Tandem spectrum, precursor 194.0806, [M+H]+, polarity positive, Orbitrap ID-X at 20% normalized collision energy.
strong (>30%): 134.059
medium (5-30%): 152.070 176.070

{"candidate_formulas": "C5H12ClN5O (+1.5 ppm), C8H13F2NS (-1.8 ppm), C10H11NO3 (-3.0 ppm)", "formula": "C10H11NO3", "fragments": "176.070 C10H10NO2+; 152.070 C8H10NO2+; 134.059 C8H8NO+"}
